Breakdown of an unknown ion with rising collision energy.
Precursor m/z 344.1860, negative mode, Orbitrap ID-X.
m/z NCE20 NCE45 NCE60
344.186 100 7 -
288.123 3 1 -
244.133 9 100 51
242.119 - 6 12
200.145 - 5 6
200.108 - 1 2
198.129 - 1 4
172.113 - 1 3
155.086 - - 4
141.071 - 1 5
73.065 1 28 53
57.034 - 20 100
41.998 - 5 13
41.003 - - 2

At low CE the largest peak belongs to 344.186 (C20H26NO4-); by high CE, 57.034 (C3H5O-) is largest.
{"adduct": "[M-H]-", "formula": "C20H27NO4", "smiles": "CC(C)(C)OC(=O)N1CCC2(CC1)CC(CC(=O)O)c1ccccc12"}
